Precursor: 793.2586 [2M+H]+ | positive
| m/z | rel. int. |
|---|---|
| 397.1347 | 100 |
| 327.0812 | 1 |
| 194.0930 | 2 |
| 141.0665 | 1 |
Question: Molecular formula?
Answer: C17H21FN4O4S
Question: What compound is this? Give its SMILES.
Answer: Cc1ccc(F)cc1S(=O)(=O)NC1CCN(c2cc(=O)n(C)c(=O)n2C)C1
Question: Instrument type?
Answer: Bruker timsTOF Pro 2
Question: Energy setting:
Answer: 20/40/60 eV combined
Question: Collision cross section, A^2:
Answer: 255.4
